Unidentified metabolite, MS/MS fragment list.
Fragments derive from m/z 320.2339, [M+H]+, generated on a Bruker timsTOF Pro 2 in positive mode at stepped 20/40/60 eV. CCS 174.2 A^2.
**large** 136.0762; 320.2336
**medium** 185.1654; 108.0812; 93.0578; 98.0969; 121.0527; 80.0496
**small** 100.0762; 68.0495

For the [M+H]+ case the neutral comes to 320.2339 - 1.0073 = 319.2266 Da.
10 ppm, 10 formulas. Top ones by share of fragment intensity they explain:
C11H29N9S -0.1 ppm, 26%
C18H29N3O2 +2.0 ppm, 100%
C11H26FN9O +6.9 ppm, 43%
Consensus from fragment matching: C18H29N3O2 (+2.0 ppm error, RDBE 6).
Reading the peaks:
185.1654 C10H21N2O+, loss of C8H9NO
136.0762 C8H10NO+, loss of C10H20N2O
121.0527 C7H7NO+, loss of C11H23N2O
108.0812 C7H10N+, loss of C11H20N2O2
100.0762 C5H10NO+, loss of C13H20N2O; methylene-morpholinium
98.0969 C6H12N+, loss of C12H18N2O2
93.0578 C6H7N+, loss of C12H23N2O2
80.0496 C5H6N+, loss of C13H24N2O2
68.0495 C4H6N+, loss of C14H24N2O2
Formula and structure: C18H29N3O2; CC(C)c1[nH]ccc1C(=O)N1CCCC(CN2CCOCC2)C1
